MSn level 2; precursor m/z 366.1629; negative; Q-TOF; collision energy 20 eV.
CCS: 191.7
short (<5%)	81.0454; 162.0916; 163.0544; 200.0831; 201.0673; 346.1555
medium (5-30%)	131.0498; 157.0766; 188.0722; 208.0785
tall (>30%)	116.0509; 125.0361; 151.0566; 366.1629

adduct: [M-H]-
candidate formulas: C14H22FN9S (-0.3 ppm), C23H26ClNO (-0.3 ppm), C21H22FN3O2 (+1.6 ppm); 60 CHNOPSFCl formulas within 10 ppm
formula: C21H22FN3O2
precursor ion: C21H21FN3O2-
groups: amide; alcohol; benzene ring; pyrazole; aryl fluoride
smiles: Cc1cc(C(=O)NCC(CO)Cc2ccccc2F)nn1-c1ccccc1
